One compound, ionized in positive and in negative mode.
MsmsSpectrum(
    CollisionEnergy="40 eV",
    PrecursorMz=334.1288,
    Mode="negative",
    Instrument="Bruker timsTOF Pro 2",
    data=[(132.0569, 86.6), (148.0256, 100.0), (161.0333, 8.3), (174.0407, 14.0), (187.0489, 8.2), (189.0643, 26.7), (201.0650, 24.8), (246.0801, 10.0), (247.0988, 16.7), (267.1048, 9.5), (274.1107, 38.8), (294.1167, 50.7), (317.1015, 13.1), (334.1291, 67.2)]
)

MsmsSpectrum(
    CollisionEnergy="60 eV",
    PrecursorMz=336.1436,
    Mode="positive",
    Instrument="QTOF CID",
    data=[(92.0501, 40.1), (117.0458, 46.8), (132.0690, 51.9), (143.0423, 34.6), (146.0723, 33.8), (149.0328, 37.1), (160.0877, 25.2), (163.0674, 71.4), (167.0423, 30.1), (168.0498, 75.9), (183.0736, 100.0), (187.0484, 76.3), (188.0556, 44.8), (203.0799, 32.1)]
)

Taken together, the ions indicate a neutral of 335.1361 from 334.1288 as [M-H]-; 335.1363 from 336.1436 as [M+H]+.
State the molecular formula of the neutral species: C16H16F3N5. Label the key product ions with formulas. from the [M+H]+ precursor, 188.0556 C8H7F3N2+; 187.0484 C8H6F3N2+; 183.0736 C9H9F2N2+; 163.0674 C9H8FN2+; 117.0458 C7H5N2+. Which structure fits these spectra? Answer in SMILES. Cc1ccnc(N2CCCC(c3ncc(C(F)(F)F)[nH]3)C2)c1C#N.
